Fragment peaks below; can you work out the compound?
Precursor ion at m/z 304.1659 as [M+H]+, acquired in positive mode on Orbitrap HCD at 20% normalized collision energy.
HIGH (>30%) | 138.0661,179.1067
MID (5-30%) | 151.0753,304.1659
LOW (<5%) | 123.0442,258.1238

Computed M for [M+H]+: 304.1659 - 1.0073 = 303.1586
12 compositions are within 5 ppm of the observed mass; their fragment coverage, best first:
C16H21N3O3 +1.1 ppm, 100%
C9H21N9OS -1.2 ppm, 100%
C13H22FN3O4 -2.7 ppm, 100%
Fragment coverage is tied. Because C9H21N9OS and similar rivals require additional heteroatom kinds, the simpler C16H21N3O3 is chosen (+1.1 ppm; RDBE 8).
Diagnostic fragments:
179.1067 C11H15O2+, loss of C5H7N3O
151.0753 C9H11O2+, loss of C7H11N3O
138.0661 C6H8N3O+, loss of C10H14O2
Possible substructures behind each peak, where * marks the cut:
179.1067 *Cc1ccc(OCC)c(OCC)c1
138.0661 *CNc1nc(=O)cc(C)[nH]1
Conclusion: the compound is CCOc1ccc(CNc2nc(=O)cc(C)[nH]2)cc1OCC, formula C16H21N3O3.
